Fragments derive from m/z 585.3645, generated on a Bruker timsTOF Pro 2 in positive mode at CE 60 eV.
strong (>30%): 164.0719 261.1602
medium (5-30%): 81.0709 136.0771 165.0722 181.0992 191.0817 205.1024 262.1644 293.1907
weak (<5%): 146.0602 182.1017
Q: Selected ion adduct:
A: [2M+H]+
Q: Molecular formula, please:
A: C16H24N2O3
Q: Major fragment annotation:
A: 261.1602 C15H21N2O2+; 191.0817 C10H11N2O2+; 164.0719 C9H10NO2+; 146.0602 C9H8NO+; 136.0771 C8H10NO+; 81.0709 C6H9+
Q: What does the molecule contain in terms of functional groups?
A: amide; methoxy; pyridine
Q: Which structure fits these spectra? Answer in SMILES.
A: COC(C)(CNC(=O)c1cc(O)nc(C(C)C)c1)C1CC1
